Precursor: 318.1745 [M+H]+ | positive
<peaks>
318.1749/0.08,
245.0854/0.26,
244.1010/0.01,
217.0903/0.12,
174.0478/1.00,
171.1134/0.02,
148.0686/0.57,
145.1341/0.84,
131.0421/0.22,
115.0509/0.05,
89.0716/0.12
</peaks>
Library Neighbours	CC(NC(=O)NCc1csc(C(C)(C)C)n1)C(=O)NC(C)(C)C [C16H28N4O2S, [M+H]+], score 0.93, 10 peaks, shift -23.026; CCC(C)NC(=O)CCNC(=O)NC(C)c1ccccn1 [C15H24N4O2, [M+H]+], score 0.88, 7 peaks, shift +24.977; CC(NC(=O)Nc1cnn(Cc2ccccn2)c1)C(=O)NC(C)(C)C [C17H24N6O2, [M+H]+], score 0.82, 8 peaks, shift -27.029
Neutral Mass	317.1663
Formula	C13H21F2N5O2
Fragments	174.0478 C6H6F2N3O+; 148.0686 C5H8F2N3+; 145.1341 C7H17N2O+
Rdbe	5
Smiles	CC(NC(=O)NCc1nccn1C(F)F)C(=O)NC(C)(C)C
Instrument	Bruker timsTOF Pro 2
Collision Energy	20 eV
Ccs	170.6
